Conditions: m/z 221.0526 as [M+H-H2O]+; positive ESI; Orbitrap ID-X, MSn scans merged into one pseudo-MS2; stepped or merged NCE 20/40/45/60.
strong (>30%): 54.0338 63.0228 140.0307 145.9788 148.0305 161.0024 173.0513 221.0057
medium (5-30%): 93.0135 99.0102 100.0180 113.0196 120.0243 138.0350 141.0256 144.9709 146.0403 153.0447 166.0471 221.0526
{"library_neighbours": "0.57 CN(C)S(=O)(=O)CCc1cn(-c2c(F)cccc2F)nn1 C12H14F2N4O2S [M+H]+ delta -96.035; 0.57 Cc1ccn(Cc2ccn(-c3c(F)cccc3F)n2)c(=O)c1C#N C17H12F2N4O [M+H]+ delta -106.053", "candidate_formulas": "C12H12FO2P (0.0 ppm), C13H12ClFO (-0.8 ppm), C11H8F2N2O2 (+2.1 ppm), C8H9F3N2O3 (-2.7 ppm), C9H13F2O3P (-4.8 ppm); 8 CHNOPSFCl formulas within 5 ppm", "formula": "C11H8F2N2O2", "smiles": "Cc1cn(-c2c(F)cccc2F)nc1C(=O)O"}
